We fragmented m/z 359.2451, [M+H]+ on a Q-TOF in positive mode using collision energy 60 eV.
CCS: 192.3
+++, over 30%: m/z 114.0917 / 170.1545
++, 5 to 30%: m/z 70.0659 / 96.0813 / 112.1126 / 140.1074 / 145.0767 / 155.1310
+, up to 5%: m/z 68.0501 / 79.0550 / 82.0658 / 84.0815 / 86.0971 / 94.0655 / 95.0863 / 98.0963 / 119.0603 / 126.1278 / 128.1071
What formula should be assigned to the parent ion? C20H31N4O2+
Formula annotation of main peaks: 170.1545 C10H20NO+; 145.0767 C9H9N2+; 114.0917 C6H12NO+; 112.1126 C7H14N+; 96.0813 C6H10N+
Which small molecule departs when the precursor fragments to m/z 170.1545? C10H11N3O
Q: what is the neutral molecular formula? C20H30N4O2
Ring/double-bond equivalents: 8
Can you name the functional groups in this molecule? amide; tertiary amine; pyridine; morpholine; imidazole
What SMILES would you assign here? Cc1cccn2cc(CNC(=O)C(C(C)C)N3CC(C)OC(C)C3)nc12
Name: 2-(2,6-dimethylmorpholin-4-yl)-3-methyl-N-({8-methylimidazo[1,2-a]pyridin-2-yl}methyl)butanamide
